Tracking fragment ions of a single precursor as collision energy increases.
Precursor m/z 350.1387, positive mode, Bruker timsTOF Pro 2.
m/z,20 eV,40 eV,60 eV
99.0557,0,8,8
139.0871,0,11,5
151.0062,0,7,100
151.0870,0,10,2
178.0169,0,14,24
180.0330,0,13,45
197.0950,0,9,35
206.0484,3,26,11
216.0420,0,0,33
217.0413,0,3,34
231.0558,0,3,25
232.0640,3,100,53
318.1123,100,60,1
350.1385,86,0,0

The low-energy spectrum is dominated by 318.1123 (C15H17ClN5O+), the high-energy spectrum by 151.0062 (C7H4ClN2+).
Adduct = [M+H]+
Fragments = 318.1123 C15H17ClN5O+, 232.0640 C12H11ClN3+, 206.0484 C10H9ClN3+, 180.0330 C8H7ClN3+, 178.0169 C8H5ClN3+, 151.0062 C7H4ClN2+, 139.0871 C7H11N2O+
Formula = C16H20ClN5O2
Smiles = C1CN(c2ncc(Cl)c(C)c2C#N)CC2NC(=O)N(CCOC)C12
